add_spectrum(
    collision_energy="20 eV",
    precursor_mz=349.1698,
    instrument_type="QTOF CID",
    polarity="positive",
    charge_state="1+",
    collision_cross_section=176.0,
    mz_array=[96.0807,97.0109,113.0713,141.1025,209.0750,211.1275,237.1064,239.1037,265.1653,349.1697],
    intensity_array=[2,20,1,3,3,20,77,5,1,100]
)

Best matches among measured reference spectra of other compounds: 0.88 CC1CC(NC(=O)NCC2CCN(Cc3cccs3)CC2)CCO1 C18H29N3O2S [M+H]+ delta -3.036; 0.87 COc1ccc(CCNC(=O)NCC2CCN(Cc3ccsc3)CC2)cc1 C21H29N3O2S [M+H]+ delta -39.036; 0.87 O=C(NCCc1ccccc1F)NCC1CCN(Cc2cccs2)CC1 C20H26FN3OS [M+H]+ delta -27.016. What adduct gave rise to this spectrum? [M+H]+. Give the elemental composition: C17H24N4O2S. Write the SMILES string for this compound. Cc1cc(CNC(=O)NCC2CCCN(Cc3cccs3)C2)no1.
